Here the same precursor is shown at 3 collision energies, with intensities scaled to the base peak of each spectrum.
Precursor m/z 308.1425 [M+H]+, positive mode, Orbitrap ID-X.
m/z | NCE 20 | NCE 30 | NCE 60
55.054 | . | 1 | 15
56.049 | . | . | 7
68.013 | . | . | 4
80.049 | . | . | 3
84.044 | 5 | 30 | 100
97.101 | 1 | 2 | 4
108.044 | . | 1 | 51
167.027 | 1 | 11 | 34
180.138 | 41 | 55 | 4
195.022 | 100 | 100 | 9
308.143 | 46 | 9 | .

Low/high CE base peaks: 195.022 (C8H7N2O2S+) / 84.044 (C4H6NO+).
1. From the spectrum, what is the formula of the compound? C15H21N3O2S
2. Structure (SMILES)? N(C(=O)CC1CSc2nccc(=O)n21)C1CCCCCC1
